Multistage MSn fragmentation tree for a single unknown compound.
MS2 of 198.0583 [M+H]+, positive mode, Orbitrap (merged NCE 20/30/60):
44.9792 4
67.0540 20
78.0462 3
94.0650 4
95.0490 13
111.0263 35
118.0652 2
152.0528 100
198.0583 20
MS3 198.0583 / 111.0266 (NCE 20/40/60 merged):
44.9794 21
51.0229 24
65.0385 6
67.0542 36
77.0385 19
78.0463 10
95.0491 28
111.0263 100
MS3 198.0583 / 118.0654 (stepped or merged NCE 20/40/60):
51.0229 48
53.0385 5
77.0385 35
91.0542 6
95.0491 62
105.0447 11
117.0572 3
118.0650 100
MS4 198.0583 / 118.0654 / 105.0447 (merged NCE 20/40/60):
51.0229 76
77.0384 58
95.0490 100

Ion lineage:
C9H12NO2S+, minus C3H5NO2 gives C6H7S+
Candidate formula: C9H11NO2S
Elucidated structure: Cc1nc2c(s1)CCCC2C(=O)O
